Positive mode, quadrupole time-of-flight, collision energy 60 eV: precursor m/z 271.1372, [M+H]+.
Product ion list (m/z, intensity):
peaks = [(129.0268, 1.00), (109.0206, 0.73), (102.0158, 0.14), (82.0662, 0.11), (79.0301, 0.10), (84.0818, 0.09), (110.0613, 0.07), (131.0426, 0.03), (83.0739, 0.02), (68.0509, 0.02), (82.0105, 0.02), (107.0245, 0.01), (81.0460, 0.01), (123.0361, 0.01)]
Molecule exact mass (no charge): 270.1292
Can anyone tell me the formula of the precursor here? C12H17F2N4O+
Determine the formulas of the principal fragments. 129.0268 C5H3F2N2+; 110.0613 C6H8NO+; 84.0818 C5H10N+; 82.0662 C5H8N+
Ion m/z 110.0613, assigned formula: C6H8NO+
Loss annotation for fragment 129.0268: C7H14N2O
Diagnostic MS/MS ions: 84.0818 = tetrahydropyridinium (piperidine type)
Formula: C12H16F2N4O
RDBE: 6
Substructures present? amide, secondary amine, piperidine, pyrimidine
Connectivity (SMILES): C1(NC)CCCN(C(=O)c2cc(C(F)F)ncn2)C1
